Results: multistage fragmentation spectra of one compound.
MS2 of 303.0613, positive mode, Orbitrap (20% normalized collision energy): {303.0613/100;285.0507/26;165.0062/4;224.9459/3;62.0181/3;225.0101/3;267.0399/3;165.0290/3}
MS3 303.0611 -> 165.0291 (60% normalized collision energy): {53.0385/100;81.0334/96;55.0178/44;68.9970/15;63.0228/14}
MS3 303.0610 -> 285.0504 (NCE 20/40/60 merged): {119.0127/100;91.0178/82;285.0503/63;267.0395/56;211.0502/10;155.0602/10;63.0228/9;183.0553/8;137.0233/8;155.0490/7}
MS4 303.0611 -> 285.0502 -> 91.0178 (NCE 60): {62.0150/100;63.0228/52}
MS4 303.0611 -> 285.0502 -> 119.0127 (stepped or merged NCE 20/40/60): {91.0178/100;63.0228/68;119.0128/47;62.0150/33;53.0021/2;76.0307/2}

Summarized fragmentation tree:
C14H11N2O6+ -(C7H6O3)-> C7H5N2O3+
C14H11N2O6+ -(H2O)-> C14H9N2O5+ -(C8H6N2O4)-> C6H3O+
C14H11N2O6+ -(H2O)-> C14H9N2O5+ -(C7H6N2O3)-> C7H3O2+
1. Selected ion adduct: [M+H]+
2. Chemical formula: C14H10N2O6
3. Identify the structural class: Azobenzenes
4. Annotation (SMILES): c1cc(N=Nc2ccc(O)c(C(=O)O)c2)cc(C(=O)O)c1O
5. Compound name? Olsalazine
